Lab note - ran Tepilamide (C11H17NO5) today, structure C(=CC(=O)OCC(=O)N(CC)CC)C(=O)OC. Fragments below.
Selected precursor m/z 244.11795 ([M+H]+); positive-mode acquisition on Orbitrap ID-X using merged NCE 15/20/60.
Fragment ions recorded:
41.03849 (21)
44.04940 (45)
53.00207 (301)
72.08049 (173)
74.09611 (402)
85.02818 (667)
86.09620 (56)
113.02299 (999)
114.09104 (199)
132.10167 (776)
171.02881 (30)
244.11833 (354)
